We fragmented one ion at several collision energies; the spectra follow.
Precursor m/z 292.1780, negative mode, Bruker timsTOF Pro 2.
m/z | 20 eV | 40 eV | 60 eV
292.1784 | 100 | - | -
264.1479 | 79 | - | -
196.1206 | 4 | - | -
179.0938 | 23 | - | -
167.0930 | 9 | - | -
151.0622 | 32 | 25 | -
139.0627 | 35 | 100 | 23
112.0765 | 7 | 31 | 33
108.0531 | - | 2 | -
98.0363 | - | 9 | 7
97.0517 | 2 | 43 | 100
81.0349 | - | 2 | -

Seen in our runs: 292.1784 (C14H22N5O2-) tops the low-energy scan, 97.0517 (C3H5N4-) tops the high-energy scan.
Adduct: [M-H]-
Fragments: 264.1479 C12H18N5O2-; 179.0938 C8H11N4O-; 151.0622 C6H7N4O-; 139.0627 C5H7N4O-; 112.0765 C6H10NO-; 97.0517 C3H5N4-
Formula: C14H23N5O2
Smiles: CCn1cnnc1CNC(=O)CCNC(=O)C1CCCC1
